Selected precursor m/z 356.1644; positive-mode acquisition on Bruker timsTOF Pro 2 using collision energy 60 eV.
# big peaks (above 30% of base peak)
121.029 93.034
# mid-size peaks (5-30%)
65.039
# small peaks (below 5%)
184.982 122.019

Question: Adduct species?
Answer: [M+H]+
Question: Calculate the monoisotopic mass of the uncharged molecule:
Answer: 355.1566
Question: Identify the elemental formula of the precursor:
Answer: C16H26N3O4S+
Question: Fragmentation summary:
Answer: 121.029 C7H5O2+, 93.034 C6H5O+, 65.039 C5H5+
Question: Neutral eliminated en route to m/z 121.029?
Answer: C9H21N3O2S
Question: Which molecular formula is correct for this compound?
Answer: C16H25N3O4S
Question: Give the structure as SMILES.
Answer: CC(C)Oc1ccc(C(=O)N2CCN(S(=O)(=O)N(C)C)CC2)cc1
